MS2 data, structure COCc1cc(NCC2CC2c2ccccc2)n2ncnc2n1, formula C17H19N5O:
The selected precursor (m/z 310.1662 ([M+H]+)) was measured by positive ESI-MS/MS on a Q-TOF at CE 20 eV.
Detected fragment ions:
    180.089 100
    131.086 65
    310.167 29
    148.062 11
    91.054 4
